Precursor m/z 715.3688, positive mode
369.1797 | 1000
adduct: [2M+Na]+
formula: C19H26N2O4
instrument: Bruker timsTOF Pro 2
collision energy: 20/40/60 eV combined
ccs: 263.4
